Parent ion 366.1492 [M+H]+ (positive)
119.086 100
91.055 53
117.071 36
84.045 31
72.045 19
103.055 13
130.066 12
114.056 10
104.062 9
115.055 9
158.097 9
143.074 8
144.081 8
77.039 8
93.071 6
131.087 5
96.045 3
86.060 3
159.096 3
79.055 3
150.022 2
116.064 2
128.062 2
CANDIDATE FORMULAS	C17H21ClFN5O (+0.2 ppm), C17H23N3O4S (+2.7 ppm), C19H24ClNO4 (+6.9 ppm), C8H22F3N9S2 (+7.5 ppm), C13H25ClN5O3P (+9.8 ppm); 80 CHNOPSFCl formulas within 10 ppm
FORMULA	C17H23N3O4S
FRAGMENTS	119.086 C9H11+, 117.071 C9H9+, 91.055 C7H7+, 84.045 C4H6NO+, 72.045 C3H6NO+
SMILES	Cc1ccccc1C(C)Cc1nnc(C2CN(S(C)(=O)=O)CCO2)o1
NAME	4-methanesulfonyl-2-{5-[2-(2-methylphenyl)propyl]-1,3,4-oxadiazol-2-yl}morpholine
INSTRUMENT	Bruker timsTOF Pro 2
COLLISION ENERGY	60 eV
CCS	177.7
